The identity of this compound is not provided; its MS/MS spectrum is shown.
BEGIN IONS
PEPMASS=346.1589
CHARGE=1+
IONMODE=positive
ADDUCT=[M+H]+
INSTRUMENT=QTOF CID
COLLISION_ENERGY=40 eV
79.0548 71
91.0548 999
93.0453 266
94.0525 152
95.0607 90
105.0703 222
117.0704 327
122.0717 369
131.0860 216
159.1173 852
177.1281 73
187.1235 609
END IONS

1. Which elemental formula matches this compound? C18H23N3O2S
2. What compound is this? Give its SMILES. c1cc(C2CCCCC2)ccc1S(=O)(=O)N(C)Cc1cnccn1
